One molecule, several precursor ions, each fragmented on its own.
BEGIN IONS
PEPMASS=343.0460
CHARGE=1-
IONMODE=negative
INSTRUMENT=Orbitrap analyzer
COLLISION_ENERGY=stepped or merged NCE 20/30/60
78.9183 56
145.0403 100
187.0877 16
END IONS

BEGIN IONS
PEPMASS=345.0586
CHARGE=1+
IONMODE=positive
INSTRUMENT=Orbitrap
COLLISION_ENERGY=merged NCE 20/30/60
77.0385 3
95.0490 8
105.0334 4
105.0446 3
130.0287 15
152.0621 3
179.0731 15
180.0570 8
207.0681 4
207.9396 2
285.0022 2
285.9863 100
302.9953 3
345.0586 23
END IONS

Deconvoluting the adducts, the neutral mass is 344.0533 from 343.0460 as [M-H]-, 344.0513 from 345.0586 as [M+H]+.
Formula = C17H17BrN2O
Fragments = from the [M+H]+ precursor, 285.9863 C14H9BrNO+; 207.0681 C14H9NO+; 179.0731 C13H9N+; 130.0287 C8H4NO+; 105.0334 C7H5O+
Smiles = C1(=O)c2ccccc2NC(c2ccc(Br)cc2)N1CCC
